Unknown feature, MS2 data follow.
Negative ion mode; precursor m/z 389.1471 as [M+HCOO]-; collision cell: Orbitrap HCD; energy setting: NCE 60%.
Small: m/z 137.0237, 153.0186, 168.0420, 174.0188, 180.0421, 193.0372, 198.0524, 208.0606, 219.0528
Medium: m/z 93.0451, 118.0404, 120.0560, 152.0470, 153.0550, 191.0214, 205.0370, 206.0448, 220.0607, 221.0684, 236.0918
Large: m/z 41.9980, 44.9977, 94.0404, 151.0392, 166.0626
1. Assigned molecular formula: C17H20N4O4
2. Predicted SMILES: COc1cc(C(=O)NC2CN(c3cnccn3)C2)cc(OC)c1OC
